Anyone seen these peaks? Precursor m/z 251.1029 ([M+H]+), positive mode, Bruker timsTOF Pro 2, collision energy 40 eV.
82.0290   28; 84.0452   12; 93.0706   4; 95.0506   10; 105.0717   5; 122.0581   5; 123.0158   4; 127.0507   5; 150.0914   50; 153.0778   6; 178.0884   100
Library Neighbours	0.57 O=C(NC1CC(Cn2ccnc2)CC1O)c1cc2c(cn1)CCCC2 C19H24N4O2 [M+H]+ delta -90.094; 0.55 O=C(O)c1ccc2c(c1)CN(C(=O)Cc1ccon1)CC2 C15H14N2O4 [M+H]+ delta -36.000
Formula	C12H14N2O4
Fragments	178.0884 C10H12NO2+, 150.0914 C9H12NO+, 127.0507 C5H7N2O2+, 95.0506 C6H7O+, 84.0452 C4H6NO+, 82.0290 C4H4NO+
Smiles	C1CCC2C(=O)N(C3CCC(=O)NC3=O)C(=O)C12
